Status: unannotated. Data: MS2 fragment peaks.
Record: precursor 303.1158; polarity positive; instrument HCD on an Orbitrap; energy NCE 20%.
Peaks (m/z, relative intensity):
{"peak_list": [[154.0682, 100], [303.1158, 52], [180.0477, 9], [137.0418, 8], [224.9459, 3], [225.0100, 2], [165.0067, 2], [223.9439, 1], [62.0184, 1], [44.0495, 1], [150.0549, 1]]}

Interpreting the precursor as [M+H]+ gives M = 303.1158 - 1.0073, i.e. 302.1085 Da.
Taking C16H18N2O2S from the 24 candidates at 5 ppm (-1.2 ppm error, RDBE 9).
Main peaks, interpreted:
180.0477 C9H10NOS+, loss of C7H9NO
154.0682 C8H12NS+, loss of C8H7NO2
137.0418 C8H9S+, loss of C8H10N2O2
Each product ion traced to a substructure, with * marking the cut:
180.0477 *C(=O)N1CCC(c2cccs2)C1
154.0682 *N1CCC(c2cccs2)C1
137.0418 *CCC(C*)c1cccs1
What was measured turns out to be N(C(=O)N1CCC(c2cccs2)C1)c1cccc(OC)c1, i.e. C16H18N2O2S.
